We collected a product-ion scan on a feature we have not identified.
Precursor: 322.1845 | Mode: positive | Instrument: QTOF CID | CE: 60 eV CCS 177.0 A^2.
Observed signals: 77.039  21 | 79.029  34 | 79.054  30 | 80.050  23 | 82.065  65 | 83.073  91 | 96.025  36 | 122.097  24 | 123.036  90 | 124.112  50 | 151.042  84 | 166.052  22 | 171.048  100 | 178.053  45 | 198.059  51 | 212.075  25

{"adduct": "[M+H]+", "neutral_mass": "321.1765", "precursor_ion": "C16H22F2N5+", "fragments": "171.048 C6H5F2N4+, 151.042 C6H4FN4+, 83.073 C5H9N+", "formula": "C16H21F2N5", "rdbe": "8", "groups": "aniline nitrogen; piperidine", "smiles": "FC(F)c1nnc2ccc(N3CCCCC3CC3CCC3)nn12"}
